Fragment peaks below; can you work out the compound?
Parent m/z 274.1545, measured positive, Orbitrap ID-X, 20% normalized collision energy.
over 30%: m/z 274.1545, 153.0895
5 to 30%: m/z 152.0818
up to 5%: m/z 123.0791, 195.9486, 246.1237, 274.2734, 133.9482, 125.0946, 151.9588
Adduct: [M+H]+
Neutral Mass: 273.1477
Fragments: 153.0895 C7H11N3O+; 152.0818 C7H10N3O+; 123.0791 C6H9N3+
Formula: C15H19N3O2
Smiles: CCc1ccccc1OCc1nnc2n1CCOCC2
